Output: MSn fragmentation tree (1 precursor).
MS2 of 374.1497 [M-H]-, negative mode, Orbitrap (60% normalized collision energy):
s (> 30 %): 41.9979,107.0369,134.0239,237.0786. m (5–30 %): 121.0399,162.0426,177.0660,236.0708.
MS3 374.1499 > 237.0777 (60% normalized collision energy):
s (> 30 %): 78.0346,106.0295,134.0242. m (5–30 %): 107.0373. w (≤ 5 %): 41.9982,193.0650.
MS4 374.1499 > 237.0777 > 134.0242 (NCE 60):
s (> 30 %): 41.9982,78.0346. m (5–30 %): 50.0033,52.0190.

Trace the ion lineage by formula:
C22H20N3O3- -(C7H9N2O)-> C15H11NO2- -(C8H7)-> C7H4NO2-
{"formula": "C22H21N3O3", "smiles": "c1ccncc1C(=O)NC(Cc1ccccc1)C(=O)Nc1ccc(OC)cc1"}
